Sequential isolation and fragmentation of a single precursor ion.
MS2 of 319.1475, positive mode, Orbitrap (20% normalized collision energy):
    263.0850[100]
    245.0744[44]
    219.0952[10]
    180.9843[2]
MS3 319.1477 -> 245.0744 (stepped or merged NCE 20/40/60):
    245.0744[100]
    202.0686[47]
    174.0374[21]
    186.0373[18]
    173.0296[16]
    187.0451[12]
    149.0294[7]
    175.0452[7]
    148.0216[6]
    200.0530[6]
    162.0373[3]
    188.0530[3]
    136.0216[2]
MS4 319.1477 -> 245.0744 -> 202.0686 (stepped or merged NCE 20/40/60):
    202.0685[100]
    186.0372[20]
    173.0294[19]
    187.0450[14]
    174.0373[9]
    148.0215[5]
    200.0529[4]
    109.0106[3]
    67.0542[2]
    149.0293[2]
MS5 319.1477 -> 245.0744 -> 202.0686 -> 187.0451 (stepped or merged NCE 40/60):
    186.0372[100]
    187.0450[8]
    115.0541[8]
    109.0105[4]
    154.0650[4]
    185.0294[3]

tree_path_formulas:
C17H23N2O2S+ -(C4H10O)-> C13H13N2OS+ -(CHNO)-> C12H12NS+ -(CH3)-> C11H9NS+
ADDUCT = [M+H]+
FORMULA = C17H22N2O2S
SMILES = CC(C)(C)OC(=O)N1CCC(c2nc3ccccc3s2)CC1
